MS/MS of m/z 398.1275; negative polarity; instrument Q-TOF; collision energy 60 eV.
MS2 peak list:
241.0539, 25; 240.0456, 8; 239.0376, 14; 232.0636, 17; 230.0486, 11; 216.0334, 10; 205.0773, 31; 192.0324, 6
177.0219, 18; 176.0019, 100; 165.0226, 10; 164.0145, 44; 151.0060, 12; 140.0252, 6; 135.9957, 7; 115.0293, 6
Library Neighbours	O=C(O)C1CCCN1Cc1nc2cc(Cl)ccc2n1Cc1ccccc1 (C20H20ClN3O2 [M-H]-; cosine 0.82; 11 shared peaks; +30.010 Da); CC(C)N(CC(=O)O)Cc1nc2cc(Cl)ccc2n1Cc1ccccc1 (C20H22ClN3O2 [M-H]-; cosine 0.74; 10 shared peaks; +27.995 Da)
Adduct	[M-H]-
Neutral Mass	399.1350
Formula	C21H22ClN3O3
Groups	carboxylic acid; methoxy; tertiary amine; benzene ring; pyrrolidine; imidazole; aryl chloride
Smiles	c12ccc(Cl)cc1nc(CN1CC(OC)CC1C(=O)O)n2Cc1ccccc1
